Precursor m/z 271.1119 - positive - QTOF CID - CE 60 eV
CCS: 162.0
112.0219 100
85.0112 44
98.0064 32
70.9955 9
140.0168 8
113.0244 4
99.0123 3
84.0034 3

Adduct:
[M+H]+
Neutral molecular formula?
C12H18N2O3S
Product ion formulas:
140.0168 C6H6NOS+, 112.0219 C5H6NS+, 98.0064 C4H4NS+
SMILES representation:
CC(C)(CCC(=O)O)NC(=O)CCc1cscn1
Name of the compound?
4-methyl-4-[3-(1,3-thiazol-4-yl)propanamido]pentanoic acid
